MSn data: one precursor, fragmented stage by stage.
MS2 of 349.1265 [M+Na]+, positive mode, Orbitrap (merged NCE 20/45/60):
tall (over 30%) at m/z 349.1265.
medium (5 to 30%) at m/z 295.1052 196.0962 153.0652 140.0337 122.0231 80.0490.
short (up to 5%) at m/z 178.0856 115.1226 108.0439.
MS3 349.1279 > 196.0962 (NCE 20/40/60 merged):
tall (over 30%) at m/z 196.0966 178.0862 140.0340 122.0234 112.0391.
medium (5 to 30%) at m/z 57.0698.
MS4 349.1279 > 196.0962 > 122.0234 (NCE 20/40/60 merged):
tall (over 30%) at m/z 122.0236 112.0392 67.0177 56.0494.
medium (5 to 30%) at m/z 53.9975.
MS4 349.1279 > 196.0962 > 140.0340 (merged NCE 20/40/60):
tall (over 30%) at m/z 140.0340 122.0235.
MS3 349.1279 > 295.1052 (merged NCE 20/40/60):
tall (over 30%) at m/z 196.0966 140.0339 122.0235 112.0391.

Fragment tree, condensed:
C17H18N4NaO3+ -(C2H2N2)-> C15H16N2NaO3+
formula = C17H18N4O3
smiles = CC(C)Cn1cccc(-c2nc(Cn3ccccc3=O)no2)c1=O
